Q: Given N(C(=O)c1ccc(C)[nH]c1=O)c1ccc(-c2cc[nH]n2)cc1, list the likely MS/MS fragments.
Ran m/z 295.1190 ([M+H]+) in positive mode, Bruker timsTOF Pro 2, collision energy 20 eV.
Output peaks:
s > 30 %: 136.0400 [C7H6NO2+]
m 5–30 %: 160.0879 [C9H10N3+]; 277.1093 [C16H13N4O+]; 295.1200 [C16H15N4O2+]
Collision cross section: 171.7
